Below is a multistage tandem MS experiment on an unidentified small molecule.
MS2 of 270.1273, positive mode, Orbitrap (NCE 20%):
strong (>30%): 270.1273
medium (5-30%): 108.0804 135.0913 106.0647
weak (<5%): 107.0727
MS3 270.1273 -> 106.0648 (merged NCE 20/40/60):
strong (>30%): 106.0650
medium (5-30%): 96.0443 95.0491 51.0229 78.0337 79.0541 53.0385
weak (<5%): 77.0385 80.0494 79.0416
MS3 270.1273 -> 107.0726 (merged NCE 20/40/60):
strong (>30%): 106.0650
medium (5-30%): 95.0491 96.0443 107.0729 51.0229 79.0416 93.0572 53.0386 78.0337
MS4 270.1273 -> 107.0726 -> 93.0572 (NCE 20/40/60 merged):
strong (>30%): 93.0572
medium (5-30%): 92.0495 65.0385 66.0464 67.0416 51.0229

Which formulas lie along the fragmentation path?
C12H20N3O2S+ -(C5H12N2O2S)-> C7H8N+
C12H20N3O2S+ -(C5H11N2O2S)-> C7H9N+ -(CH2)-> C6H7N+
Q: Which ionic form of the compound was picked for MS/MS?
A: [M+H]+
Q: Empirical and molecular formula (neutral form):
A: C12H19N3O2S
Q: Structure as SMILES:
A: C1CCN(S(=O)(=O)N(C)C(C)c2cccnc2)C1
